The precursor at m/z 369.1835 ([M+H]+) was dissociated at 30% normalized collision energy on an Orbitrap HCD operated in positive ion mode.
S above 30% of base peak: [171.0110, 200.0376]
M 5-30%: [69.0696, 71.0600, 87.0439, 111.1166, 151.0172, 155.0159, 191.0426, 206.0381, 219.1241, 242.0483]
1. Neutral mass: 368.1770
2. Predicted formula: C18H28N2O4S
3. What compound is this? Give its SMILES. COc1ccc(S(=O)(=O)NCCC(=O)NC2CCCCCCC2)cc1
